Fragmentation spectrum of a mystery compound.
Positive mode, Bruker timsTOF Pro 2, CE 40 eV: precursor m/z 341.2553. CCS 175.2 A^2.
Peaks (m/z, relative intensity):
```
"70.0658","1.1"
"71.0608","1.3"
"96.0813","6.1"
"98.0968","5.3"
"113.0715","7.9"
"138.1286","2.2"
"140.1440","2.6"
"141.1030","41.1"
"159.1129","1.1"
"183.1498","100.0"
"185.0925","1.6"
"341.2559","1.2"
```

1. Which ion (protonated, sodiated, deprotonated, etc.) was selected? [M+H]+
2. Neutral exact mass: 340.2474
3. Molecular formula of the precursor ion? C17H33N4O3+
4. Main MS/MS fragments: 183.1498 C10H19N2O+, 141.1030 C7H13N2O+, 113.0715 C5H9N2O+
5. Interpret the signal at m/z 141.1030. C7H13N2O+
6. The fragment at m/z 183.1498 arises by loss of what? C7H14N2O2
7. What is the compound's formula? C17H32N4O3
8. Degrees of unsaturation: 4
9. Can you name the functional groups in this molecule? tertiary amine, urea, carbamate, piperidine, piperazine
10. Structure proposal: O(CC)C(=O)N1CCN(C(=O)NCC2CCCN(C(C)C)C2)CC1
